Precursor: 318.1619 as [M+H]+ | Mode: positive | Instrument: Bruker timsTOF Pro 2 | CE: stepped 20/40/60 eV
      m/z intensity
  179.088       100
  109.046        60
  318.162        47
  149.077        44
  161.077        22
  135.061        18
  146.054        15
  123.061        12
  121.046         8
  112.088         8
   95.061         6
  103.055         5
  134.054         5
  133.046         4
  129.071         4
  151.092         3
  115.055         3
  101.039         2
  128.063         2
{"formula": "C17H20FN3O2", "name": "4-(3-fluorophenyl)-N-[2-(1H-pyrazol-4-yl)ethyl]oxane-4-carboxamide", "smiles": "O=C(NCCc1cn[nH]c1)C1(c2cccc(F)c2)CCOCC1"}
